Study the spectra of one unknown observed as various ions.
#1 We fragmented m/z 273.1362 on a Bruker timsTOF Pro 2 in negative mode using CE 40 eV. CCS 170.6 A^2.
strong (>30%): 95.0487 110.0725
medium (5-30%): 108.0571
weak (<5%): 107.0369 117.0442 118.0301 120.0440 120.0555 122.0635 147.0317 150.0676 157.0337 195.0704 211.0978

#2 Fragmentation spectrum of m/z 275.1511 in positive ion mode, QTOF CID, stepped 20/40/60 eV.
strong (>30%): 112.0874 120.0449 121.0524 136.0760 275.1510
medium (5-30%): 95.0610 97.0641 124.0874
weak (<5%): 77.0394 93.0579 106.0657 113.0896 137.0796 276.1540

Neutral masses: 274.1435 from 273.1362 as [M-H]-; 274.1438 from 275.1511 as [M+H]+.
1. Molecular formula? C14H18N4O2
2. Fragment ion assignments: from the [M-H]- precursor, 110.0725 C5H8N3-, 108.0571 C5H6N3-, 95.0487 C6H7O-
3. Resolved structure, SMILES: COc1ccccc1NCC(=O)Nc1cc(C)nn1C
